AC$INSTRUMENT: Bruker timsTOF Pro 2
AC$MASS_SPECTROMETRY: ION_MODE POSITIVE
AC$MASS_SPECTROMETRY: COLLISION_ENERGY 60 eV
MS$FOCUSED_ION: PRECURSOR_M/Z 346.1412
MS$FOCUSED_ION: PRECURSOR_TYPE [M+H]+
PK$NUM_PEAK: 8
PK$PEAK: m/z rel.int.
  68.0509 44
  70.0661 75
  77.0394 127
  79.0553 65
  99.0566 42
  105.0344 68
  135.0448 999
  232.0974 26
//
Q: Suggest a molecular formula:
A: C17H19N3O5
Q: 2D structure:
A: Cn1cc(OC2CN(C(=O)Cc3ccc4c(c3)OCO4)CC2O)cn1
Q: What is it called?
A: 2-(1,3-dioxaindan-5-yl)-1-[(3R,4R)-3-hydroxy-4-[(1-methyl-1H-pyrazol-4-yl)oxy]pyrrolidin-1-yl]ethan-1-one
